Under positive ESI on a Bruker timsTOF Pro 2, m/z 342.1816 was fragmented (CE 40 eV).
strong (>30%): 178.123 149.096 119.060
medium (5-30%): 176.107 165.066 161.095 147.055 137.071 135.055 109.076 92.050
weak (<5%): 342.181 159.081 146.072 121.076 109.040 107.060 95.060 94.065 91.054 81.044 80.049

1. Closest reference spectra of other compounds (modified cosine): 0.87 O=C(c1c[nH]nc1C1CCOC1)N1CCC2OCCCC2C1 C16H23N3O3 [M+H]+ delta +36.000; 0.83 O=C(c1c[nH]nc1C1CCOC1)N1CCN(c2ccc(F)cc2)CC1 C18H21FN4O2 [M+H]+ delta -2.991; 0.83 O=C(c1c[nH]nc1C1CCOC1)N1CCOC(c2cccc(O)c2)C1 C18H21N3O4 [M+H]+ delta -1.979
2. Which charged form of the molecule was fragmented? [M+H]+
3. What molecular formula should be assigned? C19H23N3O3
4. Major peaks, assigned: 178.123 C11H16NO+; 149.096 C10H13O+; 119.060 C7H7N2+
5. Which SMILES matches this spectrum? COc1ccc2c(c1)CCN(C(=O)c1c[nH]nc1C1CCOC1)CC2
